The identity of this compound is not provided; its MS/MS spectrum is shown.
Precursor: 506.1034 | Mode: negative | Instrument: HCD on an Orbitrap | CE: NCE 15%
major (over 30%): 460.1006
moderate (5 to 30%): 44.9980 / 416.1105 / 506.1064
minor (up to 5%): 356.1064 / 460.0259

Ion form [M+HCOO]-; neutral M computed as 506.1034 - 44.9982 = 461.1052.
Of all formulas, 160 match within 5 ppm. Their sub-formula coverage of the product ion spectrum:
C14H28N3O8PS2 -0.8 ppm, 100%
C21H20FN3O6S -1.1 ppm, 100%
C15H28ClN3O7S2 -1.1 ppm, 100%
The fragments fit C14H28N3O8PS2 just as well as C21H20FN3O6S, but the true formula is C21H20FN3O6S (-1.1 ppm, RDBE 13).
Consistent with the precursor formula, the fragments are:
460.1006 C21H19FN3O6S-, loss of formic acid from the adduct (CH2O2)
44.9980 CHO2-, loss of C21H20FN3O6S
Class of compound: Organoheterocyclic compounds > Quinolines and derivatives > Quinoline carboxylic acids
Identification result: Prulifloxacin (C21H20FN3O6S) with SMILES Cc1oc(=O)oc1CN1CCN(c2cc3c(cc2F)c(=O)c(C(=O)O)c2n3C(C)S2)CC1.
